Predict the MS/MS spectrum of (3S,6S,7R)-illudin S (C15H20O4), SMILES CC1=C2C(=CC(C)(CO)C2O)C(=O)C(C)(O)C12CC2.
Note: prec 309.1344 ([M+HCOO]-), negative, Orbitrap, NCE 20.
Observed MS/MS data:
44.9979 : 100.0
215.1079 : 3.8
233.1186 : 8.2
